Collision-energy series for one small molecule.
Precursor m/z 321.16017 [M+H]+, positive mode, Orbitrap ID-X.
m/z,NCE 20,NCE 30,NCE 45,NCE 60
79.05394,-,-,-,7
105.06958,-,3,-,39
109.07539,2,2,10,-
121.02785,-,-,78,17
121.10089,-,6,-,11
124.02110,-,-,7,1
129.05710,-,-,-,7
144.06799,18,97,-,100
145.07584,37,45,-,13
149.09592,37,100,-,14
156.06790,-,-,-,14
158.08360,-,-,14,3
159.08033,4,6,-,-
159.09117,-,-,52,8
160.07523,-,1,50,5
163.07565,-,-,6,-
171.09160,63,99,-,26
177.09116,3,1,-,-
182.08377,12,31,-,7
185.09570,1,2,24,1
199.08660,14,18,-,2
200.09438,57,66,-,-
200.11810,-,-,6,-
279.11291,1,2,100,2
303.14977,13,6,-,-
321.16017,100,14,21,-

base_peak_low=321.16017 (C20H21N2O2+); base_peak_high=144.06799 (C9H8N2+)
FRAGMENTS	303.14977 C20H19N2O+; 200.09438 C12H12N2O+; 199.08660 C12H11N2O+; 182.08377 C12H10N2+; 171.09160 C11H11N2+; 160.07523 C10H10NO+; 159.09117 C10H11N2+; 158.08360 C10H10N2+
FORMULA	C20H20N2O2
SMILES	c1ccc(NC(=O)C(C)Oc2ccc(C)cc2C)c2ncccc12
